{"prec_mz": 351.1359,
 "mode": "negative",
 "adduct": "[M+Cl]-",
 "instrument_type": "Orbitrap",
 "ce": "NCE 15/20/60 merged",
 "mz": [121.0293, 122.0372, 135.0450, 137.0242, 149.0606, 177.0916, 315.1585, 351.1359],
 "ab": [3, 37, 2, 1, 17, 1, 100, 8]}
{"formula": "C19H24O4", "groups": "phenol; methoxy; benzene ring", "smiles": "COc1cc(CC(C)C(C)Cc2ccc(O)c(O)c2)ccc1O"}
